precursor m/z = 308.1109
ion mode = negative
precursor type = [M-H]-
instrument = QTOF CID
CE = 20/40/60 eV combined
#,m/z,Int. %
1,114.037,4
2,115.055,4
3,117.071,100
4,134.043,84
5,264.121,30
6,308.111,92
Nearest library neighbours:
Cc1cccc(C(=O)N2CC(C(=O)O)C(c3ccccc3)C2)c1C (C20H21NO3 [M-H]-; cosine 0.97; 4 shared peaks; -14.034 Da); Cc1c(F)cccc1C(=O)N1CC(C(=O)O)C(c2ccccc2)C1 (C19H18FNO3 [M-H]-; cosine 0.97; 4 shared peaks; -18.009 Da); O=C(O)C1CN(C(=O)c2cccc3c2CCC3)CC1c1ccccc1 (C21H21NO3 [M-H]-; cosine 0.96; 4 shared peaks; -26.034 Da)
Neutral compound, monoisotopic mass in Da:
309.1176
Give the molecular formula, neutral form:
C16H17F2NO3
The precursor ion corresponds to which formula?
C16H16F2NO3-
Which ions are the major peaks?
264.121 C15H16F2NO-, 134.043 C5H6F2NO-, 117.071 C9H9-, 115.055 C9H7-, 114.037 C5H5FNO-
rdbe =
8
Chemical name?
rac-(3R,4S)-1-[1-(difluoromethyl)cyclopropanecarbonyl]-4-phenylpyrrolidine-3-carboxylic acid
Tentative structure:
O=C(O)C1CN(C(=O)C2(C(F)F)CC2)CC1c1ccccc1
